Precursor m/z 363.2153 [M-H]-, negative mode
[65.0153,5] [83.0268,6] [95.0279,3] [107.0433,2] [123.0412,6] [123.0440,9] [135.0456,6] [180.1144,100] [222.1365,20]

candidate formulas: C17H28N6O3 (+0.8 ppm), C16H32N2O7 (+4.5 ppm), C19H34F2O2S (-6.0 ppm), C17H28F4N4 (-6.7 ppm); 33 CHNOPSFCl formulas within 10 ppm
formula: C17H28N6O3
smiles: CN(Cc1cc(=O)[nH]c(N)n1)C1CCN(C(=O)NCC2CCCCO2)C1
instrument: Bruker timsTOF Pro 2
collision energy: 60 eV
ccs: 186.6
